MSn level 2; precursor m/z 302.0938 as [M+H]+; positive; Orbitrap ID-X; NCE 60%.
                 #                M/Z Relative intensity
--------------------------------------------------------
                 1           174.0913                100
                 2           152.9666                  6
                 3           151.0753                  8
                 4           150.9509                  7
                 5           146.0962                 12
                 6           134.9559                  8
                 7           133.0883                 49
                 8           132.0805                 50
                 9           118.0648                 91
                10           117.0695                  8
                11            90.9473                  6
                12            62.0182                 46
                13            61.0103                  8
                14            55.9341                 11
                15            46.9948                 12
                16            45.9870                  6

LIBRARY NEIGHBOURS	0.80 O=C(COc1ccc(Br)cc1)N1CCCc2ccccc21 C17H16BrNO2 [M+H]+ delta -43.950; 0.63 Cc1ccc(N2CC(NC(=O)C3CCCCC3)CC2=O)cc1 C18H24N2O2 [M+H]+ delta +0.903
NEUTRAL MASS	301.0870
CANDIDATE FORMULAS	C7H14ClF2N7O2 (-0.1 ppm), C9H20ClN3O4S (+0.7 ppm), C17H16ClNO2 (-1.4 ppm), C9H13FN7O2P (+4.3 ppm); 22 CHNOPSFCl formulas within 5 ppm
FORMULA	C17H16ClNO2
FRAGMENTS	174.0913 C11H12NO+, 146.0962 C10H12N+, 133.0883 C9H11N+, 132.0805 C9H10N+, 118.0648 C8H8N+, 117.0695 C9H9+
GROUPS	amide; benzene ring; aryl chloride
SMILES	O=C(COc1ccccc1Cl)N1CCCc2ccccc21
NAME	1-[(2-chlorophenoxy)acetyl]-1,2,3,4-tetrahydroquinoline
